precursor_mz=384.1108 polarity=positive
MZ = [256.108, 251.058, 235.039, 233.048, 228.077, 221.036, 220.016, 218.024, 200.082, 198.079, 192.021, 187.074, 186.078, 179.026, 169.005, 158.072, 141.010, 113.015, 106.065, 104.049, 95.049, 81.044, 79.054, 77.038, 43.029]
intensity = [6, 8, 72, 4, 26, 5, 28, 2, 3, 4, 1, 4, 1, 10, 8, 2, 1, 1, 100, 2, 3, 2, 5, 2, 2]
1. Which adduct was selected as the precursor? [M+H]+
2. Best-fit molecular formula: C20H18ClN3O3
3. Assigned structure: C(Nc1ccccc1)C(=O)NN=Cc1ccc(-c2ccc(OC)c(Cl)c2)o1
4. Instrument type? Orbitrap ID-X
5. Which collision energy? NCE 60%
